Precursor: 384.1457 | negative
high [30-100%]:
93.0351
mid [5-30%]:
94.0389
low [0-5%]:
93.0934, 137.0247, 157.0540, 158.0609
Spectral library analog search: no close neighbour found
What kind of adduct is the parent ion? [M-H]-
Neutral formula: C21H23NO6
Assign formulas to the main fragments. 93.0351 C6H5O-
What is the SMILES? O=C(O)CC1CN(C(=O)c2ccccc2OCCOc2ccccc2)CCO1
MS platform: Bruker timsTOF Pro 2
CE: 60 eV
CCS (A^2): 192.1
